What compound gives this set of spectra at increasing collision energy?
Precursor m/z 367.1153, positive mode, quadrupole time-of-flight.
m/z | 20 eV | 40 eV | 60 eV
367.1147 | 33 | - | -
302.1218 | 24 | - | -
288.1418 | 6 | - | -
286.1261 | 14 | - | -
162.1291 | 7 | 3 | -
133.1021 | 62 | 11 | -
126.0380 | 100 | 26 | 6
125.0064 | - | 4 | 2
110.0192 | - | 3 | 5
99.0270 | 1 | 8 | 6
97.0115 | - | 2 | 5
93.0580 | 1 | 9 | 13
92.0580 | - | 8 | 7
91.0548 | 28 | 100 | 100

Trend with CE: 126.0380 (C6H8NS+) dominant early, 91.0548 (C7H7+) dominant late.
ADDUCT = [M+H]+
FRAGMENTS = 286.1261 C17H20NOS+, 133.1021 C10H13+, 126.0380 C6H8NS+, 93.0580 C6H7N+, 91.0548 C7H7+
FORMULA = C17H22N2O3S2
SMILES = c1ccccc1C(CCC)C(=O)NCCc1ccc(S(N)(=O)=O)s1
